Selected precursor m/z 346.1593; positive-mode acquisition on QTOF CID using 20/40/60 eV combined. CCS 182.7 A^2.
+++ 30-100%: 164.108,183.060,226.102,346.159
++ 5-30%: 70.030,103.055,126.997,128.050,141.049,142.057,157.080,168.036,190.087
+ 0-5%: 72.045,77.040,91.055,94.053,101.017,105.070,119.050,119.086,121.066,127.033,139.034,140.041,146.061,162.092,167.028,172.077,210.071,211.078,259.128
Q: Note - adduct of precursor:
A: [M+H]+
Q: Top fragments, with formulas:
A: 226.102 C10H16N3OS+; 190.087 C11H12NO2+; 183.060 C8H11N2OS+; 168.036 C7H8N2OS+; 164.108 C10H14NO+; 157.080 C7H13N2S+; 142.057 C6H10N2S+; 128.050 C9H6N+
Q: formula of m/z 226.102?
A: C10H16N3OS+
Q: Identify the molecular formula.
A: C18H23N3O2S
Q: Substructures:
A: urea; benzene ring; morpholine; thiazole
Q: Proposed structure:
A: CC(C)(C)c1cnc(NC(=O)N2CCOCC2c2ccccc2)s1
Q: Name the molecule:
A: N-(5-tert-butyl-1,3-thiazol-2-yl)-3-phenylmorpholine-4-carboxamide
